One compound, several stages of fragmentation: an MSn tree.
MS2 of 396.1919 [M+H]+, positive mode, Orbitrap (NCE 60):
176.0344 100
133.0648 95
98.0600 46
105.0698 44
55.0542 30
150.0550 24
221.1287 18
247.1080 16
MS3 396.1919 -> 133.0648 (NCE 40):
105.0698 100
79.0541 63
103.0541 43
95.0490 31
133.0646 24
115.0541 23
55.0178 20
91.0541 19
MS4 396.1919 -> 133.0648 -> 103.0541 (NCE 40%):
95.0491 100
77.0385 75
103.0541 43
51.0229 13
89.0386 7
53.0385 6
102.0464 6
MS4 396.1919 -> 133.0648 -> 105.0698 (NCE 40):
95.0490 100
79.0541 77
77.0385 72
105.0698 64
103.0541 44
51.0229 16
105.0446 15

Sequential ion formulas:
C22H26N3O4+ -(C13H17N3O3)-> C9H9O+ -(CH2O)-> C8H7+
C22H26N3O4+ -(C13H17N3O3)-> C9H9O+ -(CO)-> C8H9+
{"formula": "C22H25N3O4", "smiles": "COc1ccc(C(=O)N2CCCC2)cc1NC(=O)NC1c2ccccc2CC1O"}
